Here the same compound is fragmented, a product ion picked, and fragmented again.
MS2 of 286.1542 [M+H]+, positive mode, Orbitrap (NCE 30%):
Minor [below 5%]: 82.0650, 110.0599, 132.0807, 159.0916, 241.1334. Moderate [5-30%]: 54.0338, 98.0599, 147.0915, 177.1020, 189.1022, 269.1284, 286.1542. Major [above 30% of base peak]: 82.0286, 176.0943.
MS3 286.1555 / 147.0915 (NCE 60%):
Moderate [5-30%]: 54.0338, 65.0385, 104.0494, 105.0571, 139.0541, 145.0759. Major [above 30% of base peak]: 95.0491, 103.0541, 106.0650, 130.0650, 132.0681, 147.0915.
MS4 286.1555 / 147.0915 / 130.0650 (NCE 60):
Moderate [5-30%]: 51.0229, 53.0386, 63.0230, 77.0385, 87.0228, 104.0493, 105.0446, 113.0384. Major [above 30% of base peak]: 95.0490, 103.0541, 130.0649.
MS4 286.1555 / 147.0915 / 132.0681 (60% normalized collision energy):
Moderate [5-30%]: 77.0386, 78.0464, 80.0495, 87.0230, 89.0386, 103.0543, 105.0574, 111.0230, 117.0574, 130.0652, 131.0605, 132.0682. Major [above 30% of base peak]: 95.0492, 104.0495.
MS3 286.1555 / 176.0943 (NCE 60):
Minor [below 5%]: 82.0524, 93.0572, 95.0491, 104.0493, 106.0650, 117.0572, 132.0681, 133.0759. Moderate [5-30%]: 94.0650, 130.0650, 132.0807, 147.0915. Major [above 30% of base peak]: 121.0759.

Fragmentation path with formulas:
C16H20N3O2+, minus C7H9NO2 gives C9H11N2+, minus H3N gives C9H8N+
C16H20N3O2+, minus C7H9NO2 gives C9H11N2+, minus CH3 gives C8H8N2+
C16H20N3O2+, minus C6H8NO gives C10H12N2O+
Neutral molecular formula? C16H19N3O2
Compound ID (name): 7-{[(3-ethyl-1,2-oxazol-4-yl)methyl]amino}-2,3,4,5-tetrahydro-1H-1-benzazepin-2-one
Elucidated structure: C1CCc2cc(NCc3conc3CC)ccc2NC1=O
